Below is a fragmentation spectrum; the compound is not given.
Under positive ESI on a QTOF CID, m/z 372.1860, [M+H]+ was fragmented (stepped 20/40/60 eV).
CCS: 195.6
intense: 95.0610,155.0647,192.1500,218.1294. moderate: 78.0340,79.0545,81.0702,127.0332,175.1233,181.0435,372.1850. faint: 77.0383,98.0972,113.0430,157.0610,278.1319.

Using [M+H]+, the arithmetic 372.1860 - 1.0073 gives 371.1787 Da for M.
formula_candidates=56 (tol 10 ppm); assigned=C19H25N5OS; error=+2.0 ppm; rdbe=10
Consistent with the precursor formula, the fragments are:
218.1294 C12H16N3O+, loss of C7H10N2S
192.1500 C11H18N3+, loss of C8H8N2OS
155.0647 C7H11N2S+, loss of C12H15N3O
95.0610 C5H7N2+, loss of C14H19N3OS
81.0702 C6H9+, loss of C13H17N5OS
Final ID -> O=C(Nc1nc2c(s1)CCCC2)NC1CCC(Nc2ccccn2)CC1 | C19H25N5OS
